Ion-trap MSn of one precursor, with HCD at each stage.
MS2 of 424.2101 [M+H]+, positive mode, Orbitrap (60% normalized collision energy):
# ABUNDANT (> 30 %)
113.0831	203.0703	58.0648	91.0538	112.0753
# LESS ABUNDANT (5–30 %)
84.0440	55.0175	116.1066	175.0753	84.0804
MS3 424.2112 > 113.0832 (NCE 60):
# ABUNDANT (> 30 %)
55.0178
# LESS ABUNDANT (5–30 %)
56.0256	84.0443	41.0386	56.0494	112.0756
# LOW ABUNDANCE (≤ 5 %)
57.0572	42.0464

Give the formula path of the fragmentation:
C25H30NO5+ -(C19H19O4)-> C6H11NO+
Based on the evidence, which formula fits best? C25H29NO5
Translate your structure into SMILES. c1cccc(Cc2c(C)c3c(OC(C)C(=O)NCCCOC)cc(C)cc3oc2=O)c1
